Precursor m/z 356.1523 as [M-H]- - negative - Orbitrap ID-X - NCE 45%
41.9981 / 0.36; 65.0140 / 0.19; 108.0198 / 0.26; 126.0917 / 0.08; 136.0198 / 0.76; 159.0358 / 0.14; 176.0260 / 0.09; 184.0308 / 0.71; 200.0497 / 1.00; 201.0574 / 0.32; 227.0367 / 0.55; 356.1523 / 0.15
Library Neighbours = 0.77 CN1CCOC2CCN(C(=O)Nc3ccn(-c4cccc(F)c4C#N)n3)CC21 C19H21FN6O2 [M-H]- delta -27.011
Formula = C18H20FN5O2
Diagnostic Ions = 41.9981 = cyanate
Smiles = N#Cc1c(F)cccc1-n1ccc(NC(=O)N2CCC(CCO)CC2)n1
